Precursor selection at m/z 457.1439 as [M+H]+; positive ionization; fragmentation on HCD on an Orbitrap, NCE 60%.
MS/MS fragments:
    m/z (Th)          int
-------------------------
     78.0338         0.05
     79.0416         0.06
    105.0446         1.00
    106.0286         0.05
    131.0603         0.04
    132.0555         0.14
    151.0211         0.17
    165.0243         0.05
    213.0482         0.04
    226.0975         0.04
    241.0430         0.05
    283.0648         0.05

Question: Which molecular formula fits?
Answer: C24H20N6O2S
Question: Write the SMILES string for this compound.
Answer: c1cc(-c2noc(CSc3nnc(-c4ccncc4)n3-c3ccc(OC)cc3)n2)ccc1C
Question: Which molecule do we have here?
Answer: JW74
